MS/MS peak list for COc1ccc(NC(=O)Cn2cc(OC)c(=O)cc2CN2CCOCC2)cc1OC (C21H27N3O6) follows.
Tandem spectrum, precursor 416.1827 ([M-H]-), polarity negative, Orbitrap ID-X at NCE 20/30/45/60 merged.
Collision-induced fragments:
> 30 %: m/z 149.011 208.084 263.103 [C13H15N2O4-] 416.182 [C21H26N3O6-]
5–30 %: m/z 109.016 122.024 [C6H4NO2-] 124.040 [C6H6NO2-] 162.019 [C8H4NO3-] 164.034 [C8H6NO3-] 179.082 [C9H11N2O2-] 223.108 [C11H15N2O3-] 237.124 [C12H17N2O3-] 248.079 [C12H12N2O4-] 401.160
